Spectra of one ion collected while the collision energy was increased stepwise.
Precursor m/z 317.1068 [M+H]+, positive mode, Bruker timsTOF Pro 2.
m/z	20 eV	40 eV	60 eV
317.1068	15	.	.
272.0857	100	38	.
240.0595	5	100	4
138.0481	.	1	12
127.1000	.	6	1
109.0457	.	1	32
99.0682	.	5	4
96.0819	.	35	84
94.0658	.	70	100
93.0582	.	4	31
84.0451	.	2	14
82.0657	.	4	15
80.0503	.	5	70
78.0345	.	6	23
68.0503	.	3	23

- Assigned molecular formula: C14H18ClFN2O3
- Inferred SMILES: C(N)(=O)C1CC(OC)CN1CCOc1ccc(F)cc1Cl
